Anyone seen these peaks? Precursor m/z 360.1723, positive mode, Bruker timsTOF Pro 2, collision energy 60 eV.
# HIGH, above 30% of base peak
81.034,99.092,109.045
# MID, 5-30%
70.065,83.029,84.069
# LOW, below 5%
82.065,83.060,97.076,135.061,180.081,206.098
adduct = [M+H]+
formula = C19H22FN3O3
smiles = O=C(CN1CCN(C(=O)Cc2ccccc2F)CC1)NCc1ccco1
